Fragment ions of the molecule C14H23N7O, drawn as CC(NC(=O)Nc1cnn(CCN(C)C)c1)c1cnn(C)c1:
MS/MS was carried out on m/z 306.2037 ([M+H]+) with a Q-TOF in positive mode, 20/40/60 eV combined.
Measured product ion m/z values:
72.082 11 C4H10N+
82.066 2
83.062 3 C4H7N2+
109.077 100 C6H9N2+
181.109 18 C8H13N4O+
198.136 12 C8H16N5O+
224.152 22 C10H18N5O+
306.205 28 C14H24N7O+
Collision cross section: 184.1
